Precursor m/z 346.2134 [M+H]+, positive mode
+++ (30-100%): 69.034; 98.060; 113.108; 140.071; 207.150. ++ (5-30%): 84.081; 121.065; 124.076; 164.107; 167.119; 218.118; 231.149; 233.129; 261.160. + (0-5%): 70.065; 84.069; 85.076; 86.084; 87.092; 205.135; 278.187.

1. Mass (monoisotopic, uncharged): 345.2052
2. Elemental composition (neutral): C19H27N3O3
3. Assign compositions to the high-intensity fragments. 261.160 C15H21N2O2+, 218.118 C13H16NO2+, 207.150 C12H19N2O+, 164.107 C10H14NO+, 140.071 C7H10NO2+, 113.108 C6H13N2+, 98.060 C5H8NO+, 69.034 C4H5O+
4. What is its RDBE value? 8
5. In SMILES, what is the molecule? C(CNC(=O)C1CC1)C(=O)N1CCN(CCOc2ccccc2)CC1
6. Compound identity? N-{3-oxo-3-[4-(2-phenoxyethyl)piperazin-1-yl]propyl}cyclopropanecarboxamide
7. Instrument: Bruker timsTOF Pro 2
8. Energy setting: 40 eV
9. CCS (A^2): 180.9
